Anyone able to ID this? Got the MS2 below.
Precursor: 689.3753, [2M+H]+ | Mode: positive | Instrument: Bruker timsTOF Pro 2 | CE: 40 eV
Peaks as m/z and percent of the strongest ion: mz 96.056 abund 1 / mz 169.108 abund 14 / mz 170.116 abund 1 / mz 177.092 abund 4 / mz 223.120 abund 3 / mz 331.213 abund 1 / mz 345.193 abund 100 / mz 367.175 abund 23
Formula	C18H24N4O3
Smiles	Cc1cc(C)cc(OCCC(=O)Nc2cnn(CC(=O)N(C)C)c2)c1
